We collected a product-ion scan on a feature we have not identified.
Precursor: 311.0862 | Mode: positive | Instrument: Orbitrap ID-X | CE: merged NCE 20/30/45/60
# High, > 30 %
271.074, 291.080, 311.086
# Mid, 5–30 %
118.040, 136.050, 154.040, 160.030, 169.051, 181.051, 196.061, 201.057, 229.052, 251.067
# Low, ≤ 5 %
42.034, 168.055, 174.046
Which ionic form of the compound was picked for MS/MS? [M+H]+
Give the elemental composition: C12H9F3N6O
Give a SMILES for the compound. Cn1cc(NC(=O)c2ccc3nncn3c2)c(C(F)(F)F)n1
